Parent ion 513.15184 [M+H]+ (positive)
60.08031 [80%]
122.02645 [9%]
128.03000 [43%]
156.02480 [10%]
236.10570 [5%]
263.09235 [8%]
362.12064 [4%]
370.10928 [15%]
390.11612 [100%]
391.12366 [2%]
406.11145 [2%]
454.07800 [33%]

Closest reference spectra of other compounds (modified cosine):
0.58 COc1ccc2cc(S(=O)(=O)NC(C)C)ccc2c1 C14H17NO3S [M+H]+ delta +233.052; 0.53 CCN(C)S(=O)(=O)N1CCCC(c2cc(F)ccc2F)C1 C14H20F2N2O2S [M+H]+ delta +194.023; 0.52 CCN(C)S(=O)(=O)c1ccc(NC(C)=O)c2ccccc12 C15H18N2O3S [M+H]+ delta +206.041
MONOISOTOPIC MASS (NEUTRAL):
512.1442
What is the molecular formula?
C24H22F2N6O3S
Fragmentation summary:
454.07800 C21H14F2N5O3S+; 390.11612 C21H14F2N5O+; 128.03000 C6H4F2N+; 122.02645 C3H8NO2S+; 60.08031 C3H10N+
What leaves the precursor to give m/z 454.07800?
C3H9N
How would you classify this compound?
Organic oxygen compounds > Organooxygen compounds > Carbonyl compounds
Output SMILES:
CCN(C)S(=O)(=O)Nc1ccc(F)c(C(=O)c2c[nH]c3ncc(-c4cnc(C5CC5)nc4)cc23)c1F
MS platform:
Orbitrap ID-X
Energy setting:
NCE 30%
